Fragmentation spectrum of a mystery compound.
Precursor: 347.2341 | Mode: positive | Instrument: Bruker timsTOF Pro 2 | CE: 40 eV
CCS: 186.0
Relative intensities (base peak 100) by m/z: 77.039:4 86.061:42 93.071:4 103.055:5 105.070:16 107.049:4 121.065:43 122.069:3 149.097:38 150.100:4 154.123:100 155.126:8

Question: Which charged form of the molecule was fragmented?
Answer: [M+H]+
Question: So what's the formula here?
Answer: C20H30N2O3
Question: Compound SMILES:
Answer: CCOc1ccccc1C(C)NC(=O)C1COCCN1C1CCCC1
